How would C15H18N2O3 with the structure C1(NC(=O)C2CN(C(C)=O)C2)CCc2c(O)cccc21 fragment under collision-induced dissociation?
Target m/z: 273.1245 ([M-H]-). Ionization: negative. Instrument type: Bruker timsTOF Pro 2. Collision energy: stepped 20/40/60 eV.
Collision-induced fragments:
strong (>30%): 131.0495 [C9H7O-] 273.1242 [C15H17N2O3-]
medium (5-30%): 130.0421 [C9H6O-] 141.0668 [C6H9N2O2-] 99.0557 [C4H7N2O-]
weak (<5%): 102.0476 [C8H6-] 103.0548 [C8H7-]
